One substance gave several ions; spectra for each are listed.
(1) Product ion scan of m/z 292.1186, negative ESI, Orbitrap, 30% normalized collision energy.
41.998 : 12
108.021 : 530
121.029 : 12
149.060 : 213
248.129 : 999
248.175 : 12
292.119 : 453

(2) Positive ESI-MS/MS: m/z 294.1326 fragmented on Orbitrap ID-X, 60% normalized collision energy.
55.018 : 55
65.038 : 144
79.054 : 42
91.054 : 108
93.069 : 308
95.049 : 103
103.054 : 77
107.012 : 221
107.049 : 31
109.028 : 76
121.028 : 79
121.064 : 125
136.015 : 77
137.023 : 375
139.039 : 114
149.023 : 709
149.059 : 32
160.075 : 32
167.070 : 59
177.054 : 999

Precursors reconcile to 293.1259 from 292.1186 as [M-H]-; 293.1253 from 294.1326 as [M+H]+.
formula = C15H19NO5
fragments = from the [M+H]+ precursor, 177.054 C10H9O3+; 149.023 C8H5O3+; 137.023 C7H5O3+; 107.012 C6H3O2+; 93.069 C7H9+
smiles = c1cc(C(=O)NC(C(=O)O)C(C)C)cc2c1OCCCO2
